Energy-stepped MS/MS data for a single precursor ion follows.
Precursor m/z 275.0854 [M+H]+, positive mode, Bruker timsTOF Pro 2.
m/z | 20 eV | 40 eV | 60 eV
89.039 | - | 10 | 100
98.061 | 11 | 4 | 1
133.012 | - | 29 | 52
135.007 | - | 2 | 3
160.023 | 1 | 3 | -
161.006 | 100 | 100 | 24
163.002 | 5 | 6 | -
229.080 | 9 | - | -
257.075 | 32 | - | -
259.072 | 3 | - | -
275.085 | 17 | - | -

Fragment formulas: 257.075 C14H13N2OS+; 161.006 C9H5OS+; 133.012 C8H5S+; 98.061 C5H8NO+. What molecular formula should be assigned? C14H14N2O2S. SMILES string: s1c(C(=O)NC2CCN(C)C2=O)cc2ccccc12. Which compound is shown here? N-(1-methyl-2-oxopyrrolidin-3-yl)-1-benzothiophene-2-carboxamide.
